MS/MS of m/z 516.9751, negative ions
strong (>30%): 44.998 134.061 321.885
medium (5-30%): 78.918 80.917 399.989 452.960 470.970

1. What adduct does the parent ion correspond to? [M+HCOO]-
2. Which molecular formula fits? C21H18Br2N2O
3. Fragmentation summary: 452.960 C21H15Br2N2-; 321.885 C12H6Br2N-; 134.061 C8H8NO-
4. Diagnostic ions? 78.918 = bromide
5. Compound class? Benzene and substituted derivatives / Biphenyls and derivatives
6. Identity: P7C3
7. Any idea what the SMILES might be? OC(CNc1ccccc1)Cn1c2ccc(Br)cc2c2cc(Br)ccc21
8. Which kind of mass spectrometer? Orbitrap ID-X
9. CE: NCE 20%
